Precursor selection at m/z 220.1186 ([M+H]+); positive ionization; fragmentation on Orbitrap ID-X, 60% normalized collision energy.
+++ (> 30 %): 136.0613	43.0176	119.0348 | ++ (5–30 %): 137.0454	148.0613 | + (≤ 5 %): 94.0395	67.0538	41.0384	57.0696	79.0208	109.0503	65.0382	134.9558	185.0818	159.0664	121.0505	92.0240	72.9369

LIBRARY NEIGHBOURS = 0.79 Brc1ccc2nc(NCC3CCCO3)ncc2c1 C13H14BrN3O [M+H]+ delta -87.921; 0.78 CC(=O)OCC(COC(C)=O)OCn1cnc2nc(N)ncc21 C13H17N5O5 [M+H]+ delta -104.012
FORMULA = C10H13N5O
CLASS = Organoheterocyclic compounds > Imidazopyrimidines
NP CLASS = Alkaloids; Pseudoalkaloids
SMILES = CC(=CCNc1ncnc2nc[nH]c12)CO
NAME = trans-Zeatin
REPORTED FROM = Zea mays, Solanum lycopersicum, among others
